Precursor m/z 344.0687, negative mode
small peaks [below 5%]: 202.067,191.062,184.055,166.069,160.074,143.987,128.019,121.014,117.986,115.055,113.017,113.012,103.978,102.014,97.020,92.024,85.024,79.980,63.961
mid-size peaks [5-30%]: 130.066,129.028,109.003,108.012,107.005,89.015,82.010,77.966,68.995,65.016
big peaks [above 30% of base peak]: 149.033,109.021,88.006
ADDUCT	[M-H]-
FORMULA	C14H14F3N3O2S
SMILES	O=S(=O)(NCC1Cc2ccccc21)c1cnn(CC(F)(F)F)c1
INSTRUMENT	Bruker timsTOF Pro 2
COLLISION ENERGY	60 eV
CCS	178.0
